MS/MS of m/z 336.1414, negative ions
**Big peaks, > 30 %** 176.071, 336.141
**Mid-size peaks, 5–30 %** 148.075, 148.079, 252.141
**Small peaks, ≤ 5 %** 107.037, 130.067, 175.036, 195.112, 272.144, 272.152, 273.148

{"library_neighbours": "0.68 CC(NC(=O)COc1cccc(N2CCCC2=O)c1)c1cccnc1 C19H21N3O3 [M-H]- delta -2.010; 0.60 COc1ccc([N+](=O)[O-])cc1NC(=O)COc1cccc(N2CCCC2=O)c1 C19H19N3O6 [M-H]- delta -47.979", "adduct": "[M-H]-", "candidate_formulas": "C12H23N3O8 (+0.5 ppm), C18H21F2NO3 (-0.8 ppm), C13H24F5NOS (-3.6 ppm), C16H18F3N5 (-8.2 ppm); 42 CHNOPSFCl formulas within 10 ppm", "formula": "C18H21F2NO3", "fragments": "176.071 C10H10NO2-; 130.067 C6H9FNO-", "smiles": "C1c2ccccc2CC(C(=O)O)N1C(=O)CC1CCCCC1(F)F", "instrument": "Bruker timsTOF Pro 2", "collision_energy": "20/40/60 eV combined", "ccs": "178.9"}
